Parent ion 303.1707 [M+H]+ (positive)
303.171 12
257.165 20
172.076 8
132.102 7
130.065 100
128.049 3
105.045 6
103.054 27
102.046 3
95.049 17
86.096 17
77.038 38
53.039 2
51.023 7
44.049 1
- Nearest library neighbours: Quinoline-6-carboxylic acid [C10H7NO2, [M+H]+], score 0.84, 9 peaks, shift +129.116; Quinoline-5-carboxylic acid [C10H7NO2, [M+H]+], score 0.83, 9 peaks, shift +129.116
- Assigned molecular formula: C17H22N2O3
- Fragmentation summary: 257.165 C16H21N2O+; 172.076 C11H10NO+; 132.102 C6H14NO2+; 130.065 C9H8N+; 95.049 C6H7O+; 86.096 C5H12N+; 77.038 C6H5+; 51.023 C4H3+
- Can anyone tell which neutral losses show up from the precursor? CH2O2 (formic acid (or H2O + CO)) to 257.165
- SMILES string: CC(C)CC(NC(=O)CCn1ccc2ccccc21)C(=O)O
- Which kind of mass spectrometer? Orbitrap ID-X, MSn scans merged into one pseudo-MS2
- CE: stepped or merged NCE 20/30/40/60
